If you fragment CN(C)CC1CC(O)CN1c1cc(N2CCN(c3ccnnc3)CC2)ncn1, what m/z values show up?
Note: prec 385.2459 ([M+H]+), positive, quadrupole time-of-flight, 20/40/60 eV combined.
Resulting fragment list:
Abundant (> 30 %): m/z 340.189 [C17H22N7O+], 385.247 [C19H29N8O+]
Less abundant (5–30 %): m/z 219.125 [C11H15N4O+], 245.141 [C13H17N4O+], 205.110 [C10H13N4O+]
Low abundance (≤ 5 %): m/z 290.198 [C15H24N5O+], 227.130 [C13H15N4+], 201.114 [C11H13N4+], 175.098 [C9H11N4+], 322.178 [C17H20N7+]
